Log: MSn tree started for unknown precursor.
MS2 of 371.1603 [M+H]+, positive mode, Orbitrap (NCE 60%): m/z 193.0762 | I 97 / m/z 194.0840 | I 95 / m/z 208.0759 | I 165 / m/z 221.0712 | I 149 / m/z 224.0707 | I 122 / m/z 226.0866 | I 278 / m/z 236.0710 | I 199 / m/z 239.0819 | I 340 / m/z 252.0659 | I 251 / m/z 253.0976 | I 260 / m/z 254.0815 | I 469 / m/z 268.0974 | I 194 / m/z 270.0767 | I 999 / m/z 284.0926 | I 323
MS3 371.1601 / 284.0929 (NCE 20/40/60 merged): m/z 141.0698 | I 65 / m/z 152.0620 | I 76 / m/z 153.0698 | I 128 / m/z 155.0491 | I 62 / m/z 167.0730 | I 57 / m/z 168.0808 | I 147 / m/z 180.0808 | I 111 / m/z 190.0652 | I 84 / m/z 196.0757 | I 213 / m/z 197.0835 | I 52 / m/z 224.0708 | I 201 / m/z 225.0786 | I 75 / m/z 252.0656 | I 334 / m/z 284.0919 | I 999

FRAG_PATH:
C20H23N2O5+, minus C4H9NO gives C16H14NO4+
{"formula": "C20H22N2O5", "smiles": "COC(=O)c1c(C)nc(C)c(C(=O)OCC(C)C)c1-c1ccccc1N=O", "name": "Dehydronitrosonisoldipine"}
